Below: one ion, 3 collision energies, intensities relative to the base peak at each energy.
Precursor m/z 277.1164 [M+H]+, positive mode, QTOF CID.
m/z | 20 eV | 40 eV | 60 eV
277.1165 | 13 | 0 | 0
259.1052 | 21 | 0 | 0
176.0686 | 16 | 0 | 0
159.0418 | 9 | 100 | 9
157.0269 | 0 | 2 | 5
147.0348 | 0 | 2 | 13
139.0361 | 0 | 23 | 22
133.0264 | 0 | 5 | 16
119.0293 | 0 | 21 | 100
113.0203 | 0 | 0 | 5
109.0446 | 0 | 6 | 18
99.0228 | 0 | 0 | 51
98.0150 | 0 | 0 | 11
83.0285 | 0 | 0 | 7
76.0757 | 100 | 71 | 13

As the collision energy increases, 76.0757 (C3H10NO+) gives way to 119.0293 (C8H4F+) as the dominant ion.
Product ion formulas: 259.1052 C12H14F3N2O+; 176.0686 C8H9F3N+; 159.0418 C8H6F3+; 133.0264 C6H4F3+; 119.0293 C8H4F+; 109.0446 C7H6F+; 76.0757 C3H10NO+
Give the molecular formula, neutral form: C12H15F3N2O2
Compound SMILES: O=C(NCCCO)NCCc1cc(F)c(F)c(F)c1
Molecule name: 3-(3-hydroxypropyl)-1-[2-(3,4,5-trifluorophenyl)ethyl]urea
